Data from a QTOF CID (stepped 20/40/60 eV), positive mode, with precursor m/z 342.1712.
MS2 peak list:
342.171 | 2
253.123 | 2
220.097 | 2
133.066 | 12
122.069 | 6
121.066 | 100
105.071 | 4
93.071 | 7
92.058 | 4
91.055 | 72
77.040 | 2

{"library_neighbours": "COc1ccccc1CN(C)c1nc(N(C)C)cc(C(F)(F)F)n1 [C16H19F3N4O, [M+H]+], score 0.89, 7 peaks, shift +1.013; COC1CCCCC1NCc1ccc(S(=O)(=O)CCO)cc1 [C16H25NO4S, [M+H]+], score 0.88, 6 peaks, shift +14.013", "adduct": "[M+H]+", "neutral_mass": "341.1627", "formula": "C20H23NO4", "diagnostic_ions": "91.055 = benzyl/tropylium", "smiles": "COc1ccccc1CN(CCO)C(=O)C1OCCc2ccccc21"}
